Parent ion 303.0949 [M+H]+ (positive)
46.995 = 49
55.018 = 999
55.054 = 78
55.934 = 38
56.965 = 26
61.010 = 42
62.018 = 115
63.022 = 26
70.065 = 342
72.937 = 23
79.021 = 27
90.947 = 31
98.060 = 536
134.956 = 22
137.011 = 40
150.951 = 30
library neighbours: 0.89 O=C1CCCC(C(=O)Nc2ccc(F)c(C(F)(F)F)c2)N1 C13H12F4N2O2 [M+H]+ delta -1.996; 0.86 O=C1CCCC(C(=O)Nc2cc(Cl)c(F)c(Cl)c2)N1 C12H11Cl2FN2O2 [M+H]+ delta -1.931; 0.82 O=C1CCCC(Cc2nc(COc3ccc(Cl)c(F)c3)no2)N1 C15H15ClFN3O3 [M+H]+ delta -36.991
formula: C13H13F3N2O3
smiles: O=C1CCCC(C(=O)Nc2ccc(OC(F)F)c(F)c2)N1
instrument: Orbitrap ID-X
collision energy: NCE 60%
